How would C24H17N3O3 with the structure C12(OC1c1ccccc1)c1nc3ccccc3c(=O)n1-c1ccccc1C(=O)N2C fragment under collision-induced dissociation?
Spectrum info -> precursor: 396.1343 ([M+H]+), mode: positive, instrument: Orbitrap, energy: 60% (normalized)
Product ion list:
42.0338:10 77.0383:15 79.0539:17 91.0540:16 95.0489:21 105.0332:62 105.0445:12 107.0489:20 120.0806:7 130.0285:14 146.0236:11 205.0762:7 221.0712:11 233.0711:100 234.0788:13 249.0659:35 309.1029:9 310.1106:33 337.0972:6 339.1137:6
